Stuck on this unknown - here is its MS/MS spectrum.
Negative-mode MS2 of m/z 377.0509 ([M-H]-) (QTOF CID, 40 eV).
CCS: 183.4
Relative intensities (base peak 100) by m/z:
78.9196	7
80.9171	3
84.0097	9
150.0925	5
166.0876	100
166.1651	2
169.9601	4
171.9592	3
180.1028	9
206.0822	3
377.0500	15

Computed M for [M-H]-: 377.0509 + 1.0073 = 378.0582
Elemental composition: C17H19BrN2O3, +0.7 ppm, RDBE 9.
Annotated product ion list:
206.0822 C11H12NO3-, loss of C6H6BrN
180.1028 C10H14NO2-, loss of C7H4BrNO
169.9601 C6H5BrN-, loss of C11H13NO3
166.0876 C9H12NO2-, loss of C8H6BrNO
150.0925 C9H12NO-, loss of C8H6BrNO2
84.0097 C3H2NO2-, loss of C14H16BrNO
78.9196 Br-, loss of C17H18N2O3; bromide
Structural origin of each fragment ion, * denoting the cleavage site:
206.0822 *C(=O)CN1C(=O)CC2(CCCCC2)C1=O
180.1028 *CN1C(=O)CC2(CCCCC2)C1=O
169.9601 *Nc1cccc(Br)c1
166.0876 *N1C(=O)CC2(CCCCC2)C1=O
In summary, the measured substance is O=C(CN1C(=O)CC2(CCCCC2)C1=O)Nc1cccc(Br)c1, of composition C17H19BrN2O3.
